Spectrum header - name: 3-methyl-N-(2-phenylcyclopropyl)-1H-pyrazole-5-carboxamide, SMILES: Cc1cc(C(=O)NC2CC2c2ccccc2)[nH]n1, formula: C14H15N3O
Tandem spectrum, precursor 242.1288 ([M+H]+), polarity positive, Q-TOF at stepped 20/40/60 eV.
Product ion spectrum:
242.1289|11.0% 134.0969|20.8% 117.0699|7.1%
115.0547|5.5% 109.0399|100.0% 91.0544|3.7%
Collision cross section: 154.7
